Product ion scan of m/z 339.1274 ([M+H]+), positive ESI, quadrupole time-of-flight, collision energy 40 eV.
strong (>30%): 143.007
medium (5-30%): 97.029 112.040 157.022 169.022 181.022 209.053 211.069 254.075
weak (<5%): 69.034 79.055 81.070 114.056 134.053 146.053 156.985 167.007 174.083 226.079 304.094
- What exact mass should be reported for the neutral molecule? 338.1197
- Formula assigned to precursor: C17H21ClFN2O2+
- Fragmentation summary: 254.075 C13H14ClFNO+; 211.069 C12H13ClF+; 209.053 C12H11ClF+; 181.022 C10H7ClF+; 169.022 C9H7ClF+; 143.007 C7H5ClF+; 112.040 C5H6NO2+; 97.029 C5H5O2+
- Label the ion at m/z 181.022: C10H7ClF+
- To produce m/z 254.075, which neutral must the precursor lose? C4H7NO
- Elemental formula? C17H20ClFN2O2
- Unsaturation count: 8
- Groups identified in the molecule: amide, benzene ring, aryl fluoride, aryl chloride
- Please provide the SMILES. NC(=O)C1(C(=O)NCC2(c3cccc(Cl)c3F)CCCC2)CC1
